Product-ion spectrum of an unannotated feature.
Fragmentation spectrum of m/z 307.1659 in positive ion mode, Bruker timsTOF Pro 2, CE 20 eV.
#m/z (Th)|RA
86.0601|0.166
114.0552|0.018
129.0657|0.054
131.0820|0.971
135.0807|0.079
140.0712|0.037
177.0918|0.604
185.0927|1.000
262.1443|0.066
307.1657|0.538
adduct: [M+H]+
formula: C16H22N2O4
smiles: Cc1cccc(OCCC(=O)N2CCOC(C(N)=O)C2)c1C
name: 4-[3-(2,3-dimethylphenoxy)propanoyl]morpholine-2-carboxamide
